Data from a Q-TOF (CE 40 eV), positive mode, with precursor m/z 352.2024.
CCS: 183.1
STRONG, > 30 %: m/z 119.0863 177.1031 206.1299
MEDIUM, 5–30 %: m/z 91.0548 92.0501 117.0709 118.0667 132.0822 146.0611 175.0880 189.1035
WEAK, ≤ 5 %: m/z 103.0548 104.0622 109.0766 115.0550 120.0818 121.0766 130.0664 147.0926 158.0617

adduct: [M+H]+
candidate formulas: C21H25N3O2 (+1.3 ppm), C11H26FN9OS (-3.9 ppm), C16H25F4N3O (+5.0 ppm); 32 CHNOPSFCl formulas within 10 ppm
formula: C21H25N3O2
fragments: 206.1299 C11H16N3O+; 177.1031 C10H13N2O+; 175.0880 C10H11N2O+; 146.0611 C9H8NO+; 119.0863 C9H11+; 118.0667 C8H8N+; 92.0501 C6H6N+; 91.0548 C7H7+
groups: amide, lactam, benzene ring, pyridine
smiles: CCc1ccccc1CC(=O)NCC1CC(=O)N(C)C1c1cccnc1
